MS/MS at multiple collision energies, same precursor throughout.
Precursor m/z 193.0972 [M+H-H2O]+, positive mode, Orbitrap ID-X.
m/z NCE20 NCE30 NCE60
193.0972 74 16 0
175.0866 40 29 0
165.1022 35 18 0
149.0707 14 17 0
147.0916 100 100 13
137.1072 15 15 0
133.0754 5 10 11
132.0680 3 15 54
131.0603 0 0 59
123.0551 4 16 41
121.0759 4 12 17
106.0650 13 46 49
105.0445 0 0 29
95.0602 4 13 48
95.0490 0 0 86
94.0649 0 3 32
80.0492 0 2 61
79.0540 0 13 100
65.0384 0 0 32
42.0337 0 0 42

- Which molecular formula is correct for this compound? C10H14N2O3
- Connectivity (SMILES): Cn1cc(C(=O)O)c(C2CCOCC2)n1
